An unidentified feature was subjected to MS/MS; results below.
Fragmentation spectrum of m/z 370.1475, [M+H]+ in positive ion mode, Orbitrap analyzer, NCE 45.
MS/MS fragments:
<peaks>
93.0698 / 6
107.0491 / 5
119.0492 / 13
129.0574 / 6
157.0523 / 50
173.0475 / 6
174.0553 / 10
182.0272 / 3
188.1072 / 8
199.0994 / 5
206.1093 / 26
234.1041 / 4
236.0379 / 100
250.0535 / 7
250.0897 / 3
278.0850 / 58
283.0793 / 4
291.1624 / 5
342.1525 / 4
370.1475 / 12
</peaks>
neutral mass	369.1399
precursor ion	C21H24NO3S+
fragments	278.0850 C14H16NO3S+, 250.0535 C12H12NO3S+, 236.0379 C11H10NO3S+, 206.1093 C16H14+, 199.0994 C13H13NO+, 188.1072 C12H14NO+, 107.0491 C7H7O+, 93.0698 C7H9+
formula	C21H23NO3S
rdbe	11
class	Stilbenes
groups	lactam; benzene ring
name	Imrecoxib
smiles	CCCN1CC(c2ccc(S(C)(=O)=O)cc2)=C(c2ccc(C)cc2)C1=O
